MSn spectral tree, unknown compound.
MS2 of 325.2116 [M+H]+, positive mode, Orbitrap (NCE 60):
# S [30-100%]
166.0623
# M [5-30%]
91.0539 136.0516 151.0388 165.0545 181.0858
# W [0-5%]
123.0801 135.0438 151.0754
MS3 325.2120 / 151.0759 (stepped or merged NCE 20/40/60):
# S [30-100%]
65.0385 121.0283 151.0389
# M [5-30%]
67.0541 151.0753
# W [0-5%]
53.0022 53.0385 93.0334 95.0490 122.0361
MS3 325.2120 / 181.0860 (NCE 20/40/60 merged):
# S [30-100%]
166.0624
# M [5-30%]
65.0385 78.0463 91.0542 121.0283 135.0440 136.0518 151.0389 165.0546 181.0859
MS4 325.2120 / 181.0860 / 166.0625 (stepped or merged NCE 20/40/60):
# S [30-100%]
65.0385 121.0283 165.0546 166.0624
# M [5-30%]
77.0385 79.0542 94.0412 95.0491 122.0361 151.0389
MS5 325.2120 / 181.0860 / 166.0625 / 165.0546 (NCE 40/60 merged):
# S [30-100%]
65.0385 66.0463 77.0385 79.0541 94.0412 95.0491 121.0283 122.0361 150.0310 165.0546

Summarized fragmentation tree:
C17H29N2O4+, minus C8H18N2O2 gives C9H11O2+
C17H29N2O4+, minus C7H16N2O gives C10H13O3+, minus CH3 gives C9H10O3+, minus H gives C9H9O3+
FORMULA: C17H28N2O4
SMILES: COc1ccc(CNCCCN2CCOCC2)c(OC)c1OC
